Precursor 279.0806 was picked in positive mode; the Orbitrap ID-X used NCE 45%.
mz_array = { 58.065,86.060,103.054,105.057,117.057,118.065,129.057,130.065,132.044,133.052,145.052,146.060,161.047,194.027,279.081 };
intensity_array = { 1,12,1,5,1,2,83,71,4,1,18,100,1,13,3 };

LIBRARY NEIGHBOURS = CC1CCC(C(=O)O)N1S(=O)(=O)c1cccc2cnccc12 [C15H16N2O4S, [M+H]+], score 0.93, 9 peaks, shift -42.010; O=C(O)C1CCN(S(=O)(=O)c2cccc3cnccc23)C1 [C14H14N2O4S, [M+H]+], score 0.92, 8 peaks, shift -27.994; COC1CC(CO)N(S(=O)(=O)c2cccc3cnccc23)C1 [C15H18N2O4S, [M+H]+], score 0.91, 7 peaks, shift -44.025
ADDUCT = [M+H]+
NEUTRAL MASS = 278.0725
FORMULA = C13H14N2O3S
FRAGMENTS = 194.027 C9H8NO2S+; 130.065 C9H8N+; 129.057 C9H7N+
SMILES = O=S(=O)(c1cccc2cnccc12)N1CCOCC1
